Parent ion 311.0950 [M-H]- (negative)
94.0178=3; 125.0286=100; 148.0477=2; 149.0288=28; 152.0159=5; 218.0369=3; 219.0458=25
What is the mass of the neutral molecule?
312.1023
Elemental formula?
C16H13FN4O2
Functional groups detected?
amide, benzene ring, pyridine, pyrazole, aryl fluoride
Annotated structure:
O=C(Nc1ccc(OCc2ccccn2)c(F)c1)c1cc[nH]n1
Instrument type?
Bruker timsTOF Pro 2
Which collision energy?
40 eV
Collision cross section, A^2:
178.0
